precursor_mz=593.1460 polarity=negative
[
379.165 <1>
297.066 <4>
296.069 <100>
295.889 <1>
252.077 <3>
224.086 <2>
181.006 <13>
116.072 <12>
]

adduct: [2M-H]-
formula: C14H16ClNO4
fragments: 296.069 C14H15ClNO4-, 181.006 C9H6ClO2-, 116.072 C5H10NO2-
groups: carboxylic acid; amide; benzene ring; aryl chloride
smiles: CC(C)C(NC(=O)C1Cc2cc(Cl)ccc2O1)C(=O)O
name: (2S)-2-[(5-chloro-2,3-dihydro-1-benzofuran-2-yl)formamido]-3-methylbutanoic acid
instrument: Bruker timsTOF Pro 2
collision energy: stepped 20/40/60 eV
ccs: 229.1
